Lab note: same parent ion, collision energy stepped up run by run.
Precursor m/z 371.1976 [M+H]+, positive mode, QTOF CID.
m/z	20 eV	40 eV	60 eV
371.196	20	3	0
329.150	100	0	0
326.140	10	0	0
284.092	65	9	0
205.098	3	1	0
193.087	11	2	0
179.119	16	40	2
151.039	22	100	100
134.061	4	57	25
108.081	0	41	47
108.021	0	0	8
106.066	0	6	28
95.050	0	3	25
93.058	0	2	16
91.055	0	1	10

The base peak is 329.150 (C18H21N2O4+) when the collision energy is low and 151.039 (C8H7O3+) when it is high.
Q: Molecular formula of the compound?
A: C21H26N2O4
Q: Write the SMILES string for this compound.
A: c1cc(C)c(NC(=O)c2ccc(OC)cc2OC(C)C)cc1C(=O)NCC
